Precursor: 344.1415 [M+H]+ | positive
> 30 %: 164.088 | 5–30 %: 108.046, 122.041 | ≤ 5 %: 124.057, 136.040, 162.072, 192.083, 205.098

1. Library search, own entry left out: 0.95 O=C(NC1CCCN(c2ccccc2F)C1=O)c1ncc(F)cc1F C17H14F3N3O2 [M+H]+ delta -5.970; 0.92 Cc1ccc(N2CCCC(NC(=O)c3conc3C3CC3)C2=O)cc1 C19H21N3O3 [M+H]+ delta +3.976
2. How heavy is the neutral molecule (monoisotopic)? 343.1332
3. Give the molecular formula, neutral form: C18H18FN3O3
4. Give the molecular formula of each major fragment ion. 164.088 C10H11FN+; 124.057 C7H7FN+; 122.041 C7H5FN+
5. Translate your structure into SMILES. COc1ccnc(C(=O)NC2CCCN(c3ccccc3F)C2=O)c1
6. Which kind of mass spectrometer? Bruker timsTOF Pro 2
7. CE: 40 eV
8. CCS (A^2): 181.1
